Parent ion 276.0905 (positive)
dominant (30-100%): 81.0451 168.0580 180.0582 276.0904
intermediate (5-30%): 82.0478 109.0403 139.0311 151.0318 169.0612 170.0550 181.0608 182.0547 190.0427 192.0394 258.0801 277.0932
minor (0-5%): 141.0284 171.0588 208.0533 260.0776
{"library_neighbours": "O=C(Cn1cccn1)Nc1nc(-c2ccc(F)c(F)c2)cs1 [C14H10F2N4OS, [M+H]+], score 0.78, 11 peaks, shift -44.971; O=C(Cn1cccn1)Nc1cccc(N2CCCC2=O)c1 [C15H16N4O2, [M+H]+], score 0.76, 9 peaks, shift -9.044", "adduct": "[M+H-CH3OH]+", "neutral_mass": "307.1088", "formula": "C15H18ClN3O2", "smiles": "COC(c1ccc(Cl)cc1)C(C)NC(=O)Cn1cccn1", "instrument": "Bruker timsTOF Pro 2", "collision_energy": "20 eV", "ccs": "163.3"}
